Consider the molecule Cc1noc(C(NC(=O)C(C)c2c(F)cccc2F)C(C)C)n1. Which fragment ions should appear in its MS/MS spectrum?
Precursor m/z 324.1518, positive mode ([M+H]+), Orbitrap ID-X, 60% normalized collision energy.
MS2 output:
141.051;100 <C8H7F2+>,129.044;18,121.044;60 <C8H6F+>,119.049;10,101.038;3 <C8H5+>,91.054;13 <C7H7+>,72.080;45 <C4H10N+>,55.054;15 <C4H7+>
